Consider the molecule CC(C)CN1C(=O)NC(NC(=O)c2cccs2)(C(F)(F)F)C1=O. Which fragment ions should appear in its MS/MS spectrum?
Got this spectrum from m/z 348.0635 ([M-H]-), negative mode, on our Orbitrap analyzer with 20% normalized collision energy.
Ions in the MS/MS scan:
strong (>30%): 205.988 305.057 [C12H12F3N2O2S-]
medium (5-30%): 41.998 [CNO-] 126.001 185.982 348.063 [C13H13F3N3O3S-]
